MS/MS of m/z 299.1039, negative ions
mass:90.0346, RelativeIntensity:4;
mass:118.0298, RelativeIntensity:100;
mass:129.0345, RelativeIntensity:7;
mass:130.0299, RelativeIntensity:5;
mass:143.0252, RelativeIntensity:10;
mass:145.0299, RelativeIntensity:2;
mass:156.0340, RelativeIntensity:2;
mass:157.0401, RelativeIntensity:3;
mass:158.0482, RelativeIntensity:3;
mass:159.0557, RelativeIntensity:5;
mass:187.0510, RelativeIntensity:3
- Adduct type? [M-H]-
- Exact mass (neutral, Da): 300.1110
- Candidate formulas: C16H16N2O4 (+0.6 ppm), C13H20ClF3O2 (+2.6 ppm), C8H20N4O6S (+2.7 ppm), C10H17N6O3P (+4.0 ppm), C12H12N8O2 (+9.5 ppm); 43 CHNOPSFCl formulas within 10 ppm
- Formula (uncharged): C16H16N2O4
- Looking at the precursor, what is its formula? C16H15N2O4-
- Key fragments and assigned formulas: 159.0557 C9H7N2O-, 158.0482 C9H6N2O-, 157.0401 C9H5N2O-, 143.0252 C8H3N2O-
- Compound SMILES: O=C(OCC1CCC1)c1cc(-c2ccc3c(c2)OCO3)n[nH]1
- MS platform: Bruker timsTOF Pro 2
- Collision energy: 60 eV
- Collision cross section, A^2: 179.3
